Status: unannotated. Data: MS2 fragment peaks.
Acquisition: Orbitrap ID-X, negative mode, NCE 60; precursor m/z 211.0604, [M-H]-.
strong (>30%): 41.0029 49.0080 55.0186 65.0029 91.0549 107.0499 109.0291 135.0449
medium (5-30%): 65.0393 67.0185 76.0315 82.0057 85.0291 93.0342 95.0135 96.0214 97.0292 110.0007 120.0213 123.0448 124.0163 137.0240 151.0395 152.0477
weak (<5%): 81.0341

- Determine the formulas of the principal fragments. 135.0449 C8H7O2-, 109.0291 C6H5O2-, 107.0499 C7H7O-, 91.0549 C7H7-, 55.0186 C3H3O-
- Peak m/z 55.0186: C3H3O-
- Anyone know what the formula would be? C10H12O5
- Class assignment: Pyrans / Pyranones and derivatives
- Putative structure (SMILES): COc1cc(C(C)CC(=O)O)oc(=O)c1
- What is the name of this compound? 3-(4-methoxy-6-oxopyran-2-yl)butanoic acid
